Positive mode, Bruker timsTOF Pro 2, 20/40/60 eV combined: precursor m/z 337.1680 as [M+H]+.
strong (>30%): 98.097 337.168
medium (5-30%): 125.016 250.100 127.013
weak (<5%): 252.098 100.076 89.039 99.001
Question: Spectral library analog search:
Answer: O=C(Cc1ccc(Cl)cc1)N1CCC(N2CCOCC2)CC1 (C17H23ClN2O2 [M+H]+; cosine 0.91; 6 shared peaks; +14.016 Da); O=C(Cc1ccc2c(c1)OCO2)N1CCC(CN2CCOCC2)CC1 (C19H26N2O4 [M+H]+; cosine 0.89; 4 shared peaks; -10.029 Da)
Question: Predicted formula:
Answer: C18H25ClN2O2
Question: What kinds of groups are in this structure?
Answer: amide, tertiary amine, benzene ring, piperidine, morpholine, aryl chloride
Question: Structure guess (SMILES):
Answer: O=C(Cc1ccc(Cl)cc1)N1CCC(CN2CCOCC2)CC1
